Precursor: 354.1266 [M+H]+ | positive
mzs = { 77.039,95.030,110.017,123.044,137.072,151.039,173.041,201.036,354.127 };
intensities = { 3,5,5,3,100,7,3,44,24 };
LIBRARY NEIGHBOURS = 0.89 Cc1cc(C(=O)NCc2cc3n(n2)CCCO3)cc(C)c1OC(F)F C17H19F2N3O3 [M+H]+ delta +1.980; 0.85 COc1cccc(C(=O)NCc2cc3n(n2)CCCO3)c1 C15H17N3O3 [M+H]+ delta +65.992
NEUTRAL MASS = 353.1187
FORMULA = C16H17F2N3O4
PRECURSOR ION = C16H18F2N3O4+
DIAGNOSTIC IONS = 77.039 = phenyl
GROUPS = amide; methoxy; benzene ring; pyrazole
SMILES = COc1ccc(C(=O)NCc2cc3n(n2)CCCO3)cc1OC(F)F
INSTRUMENT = Bruker timsTOF Pro 2
COLLISION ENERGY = 20/40/60 eV combined
CCS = 184.9
